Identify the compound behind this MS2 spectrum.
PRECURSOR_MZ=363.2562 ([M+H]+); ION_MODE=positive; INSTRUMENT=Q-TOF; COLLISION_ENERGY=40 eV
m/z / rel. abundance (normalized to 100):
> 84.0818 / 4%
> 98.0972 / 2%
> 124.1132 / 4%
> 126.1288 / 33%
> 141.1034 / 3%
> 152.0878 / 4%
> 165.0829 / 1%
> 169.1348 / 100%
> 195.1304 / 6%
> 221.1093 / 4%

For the [M+H]+ case the neutral comes to 363.2562 - 1.0073 = 362.2489 Da.
formula_candidates=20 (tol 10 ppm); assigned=C20H31FN4O; error=+2.0 ppm; rdbe=7
Annotated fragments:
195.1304 C11H16FN2+, loss of C9H16N2O
169.1348 C9H17N2O+, loss of C11H15FN2
152.0878 C9H11FN+, loss of C11H21N3O
126.1288 C8H16N+, loss of C12H16FN3O
84.0818 C5H10N+, loss of C15H22FN3O; tetrahydropyridinium (piperidine type)
The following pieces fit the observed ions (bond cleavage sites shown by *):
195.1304 *N1CCN(c2ccccc2F)CC1C
169.1348 *C(=O)NC1CCN(CCC)CC1
126.1288 *C1CCN(CCC)CC1
Verdict: C1CN(CCC)CCC1NC(=O)N1CCN(c2ccccc2F)CC1C (formula C20H31FN4O).
